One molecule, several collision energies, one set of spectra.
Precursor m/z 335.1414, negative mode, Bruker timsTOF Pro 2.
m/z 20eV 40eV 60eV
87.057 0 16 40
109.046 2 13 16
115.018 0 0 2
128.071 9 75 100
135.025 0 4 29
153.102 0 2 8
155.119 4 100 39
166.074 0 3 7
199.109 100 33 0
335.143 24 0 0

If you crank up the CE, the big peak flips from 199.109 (C9H15N2O3-) to 128.071 (C6H10NO2-).
Adduct: [M-H]-
Fragments: 199.109 C9H15N2O3-, 155.119 C8H15N2O-, 128.071 C6H10NO2-, 109.046 C7H6F-, 87.057 C3H7N2O-
Formula: C17H21FN2O4
Smiles: CN(CC(=O)N1CCCC(C(=O)O)C1)C(=O)Cc1ccccc1F
